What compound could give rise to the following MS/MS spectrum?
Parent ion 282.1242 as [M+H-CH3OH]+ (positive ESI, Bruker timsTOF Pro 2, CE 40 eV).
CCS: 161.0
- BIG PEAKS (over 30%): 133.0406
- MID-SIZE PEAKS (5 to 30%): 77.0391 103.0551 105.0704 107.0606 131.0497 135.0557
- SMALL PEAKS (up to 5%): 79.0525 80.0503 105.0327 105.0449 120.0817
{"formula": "C17H19N3O3", "name": "methyl 3-[2-({1H,4H,5H,6H-cyclopenta[c]pyrazol-3-yl}formamido)ethyl]benzoate", "smiles": "COC(=O)c1cccc(CCNC(=O)c2n[nH]c3c2CCC3)c1"}
